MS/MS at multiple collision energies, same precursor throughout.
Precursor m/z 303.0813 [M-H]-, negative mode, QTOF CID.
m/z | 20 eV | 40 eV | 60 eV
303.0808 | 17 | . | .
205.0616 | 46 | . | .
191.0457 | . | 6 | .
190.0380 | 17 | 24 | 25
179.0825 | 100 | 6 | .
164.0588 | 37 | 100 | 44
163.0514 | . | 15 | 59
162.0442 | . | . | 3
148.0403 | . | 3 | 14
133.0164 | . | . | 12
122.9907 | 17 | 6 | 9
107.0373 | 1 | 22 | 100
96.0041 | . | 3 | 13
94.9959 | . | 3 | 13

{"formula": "C15H16N2O3S", "smiles": "CNC(=O)c1cc(OC)ccc1NC(=O)Cc1cccs1", "name": "5-methoxy-N-methyl-2-[2-(thiophen-2-yl)acetamido]benzamide"}
